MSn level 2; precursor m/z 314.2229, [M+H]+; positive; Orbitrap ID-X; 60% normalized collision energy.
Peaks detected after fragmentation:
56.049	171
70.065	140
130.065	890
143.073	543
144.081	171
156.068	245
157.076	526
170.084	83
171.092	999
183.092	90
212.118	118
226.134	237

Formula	C19H27N3O
Smiles	CC(C)(C)C(O)CN1CCN(c2ccnc3ccccc23)CC1
